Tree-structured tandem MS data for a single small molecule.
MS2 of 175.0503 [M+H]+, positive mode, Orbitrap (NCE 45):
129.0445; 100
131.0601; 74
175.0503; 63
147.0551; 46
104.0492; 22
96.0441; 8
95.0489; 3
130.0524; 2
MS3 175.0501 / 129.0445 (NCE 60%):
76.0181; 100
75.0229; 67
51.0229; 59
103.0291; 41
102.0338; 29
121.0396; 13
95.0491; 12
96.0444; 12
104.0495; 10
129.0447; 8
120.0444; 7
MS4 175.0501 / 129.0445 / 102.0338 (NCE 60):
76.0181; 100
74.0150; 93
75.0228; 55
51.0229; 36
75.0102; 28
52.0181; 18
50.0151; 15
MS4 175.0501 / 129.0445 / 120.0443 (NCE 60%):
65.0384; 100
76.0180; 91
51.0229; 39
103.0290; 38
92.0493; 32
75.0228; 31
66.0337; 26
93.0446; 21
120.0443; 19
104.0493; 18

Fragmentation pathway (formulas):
C9H7N2O2+, minus CH2O2 gives C8H5N2+, minus CHN gives C7H4N+
1. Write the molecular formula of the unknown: C9H6N2O2
2. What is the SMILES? O=C(O)c1cnc2cccnc2c1
